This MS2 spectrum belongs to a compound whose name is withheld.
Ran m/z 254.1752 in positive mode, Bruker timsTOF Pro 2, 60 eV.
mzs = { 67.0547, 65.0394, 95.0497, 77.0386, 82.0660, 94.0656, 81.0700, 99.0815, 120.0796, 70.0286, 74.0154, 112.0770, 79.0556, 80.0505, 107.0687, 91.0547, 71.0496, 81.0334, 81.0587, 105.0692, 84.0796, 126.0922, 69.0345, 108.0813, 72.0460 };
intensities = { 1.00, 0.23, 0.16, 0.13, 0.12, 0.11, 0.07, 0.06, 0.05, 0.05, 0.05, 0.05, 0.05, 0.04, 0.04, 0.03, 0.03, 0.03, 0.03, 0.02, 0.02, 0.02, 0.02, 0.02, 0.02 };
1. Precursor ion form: [M+H]+
2. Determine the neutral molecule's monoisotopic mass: 253.1678
3. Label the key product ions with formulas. 95.0497 C6H7O+, 82.0660 C5H8N+, 77.0386 C6H5+, 67.0547 C5H7+, 65.0394 C5H5+
4. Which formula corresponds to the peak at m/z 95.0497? C6H7O+
5. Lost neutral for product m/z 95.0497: C8H17NO2
6. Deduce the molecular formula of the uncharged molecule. C14H23NO3
7. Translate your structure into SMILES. COCC1(C(=O)N2CCOCC3(CC3)C2)CCC1
